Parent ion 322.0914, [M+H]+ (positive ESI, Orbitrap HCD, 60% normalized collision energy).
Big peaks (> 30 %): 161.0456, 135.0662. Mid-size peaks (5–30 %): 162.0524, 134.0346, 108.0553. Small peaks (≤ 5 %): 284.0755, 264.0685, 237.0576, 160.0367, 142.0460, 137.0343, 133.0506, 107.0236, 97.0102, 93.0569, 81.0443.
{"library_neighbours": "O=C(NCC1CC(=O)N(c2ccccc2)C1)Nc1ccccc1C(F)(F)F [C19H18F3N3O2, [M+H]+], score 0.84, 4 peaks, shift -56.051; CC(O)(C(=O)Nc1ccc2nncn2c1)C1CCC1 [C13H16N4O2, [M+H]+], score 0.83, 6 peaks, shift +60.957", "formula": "C14H10F3N5O", "fragments": "162.0524 C7H7F3N+, 161.0456 C7H5N4O+, 135.0662 C6H7N4+, 133.0506 C6H5N4+", "name": "3-{[1,2,4]TRIAZOLO[1,5-A]PYRIDIN-8-YL}-1-[3-(TRIFLUOROMETHYL)PHENYL]UREA", "smiles": "O=C(Nc1cccc(C(F)(F)F)c1)Nc1cccn2ncnc12"}
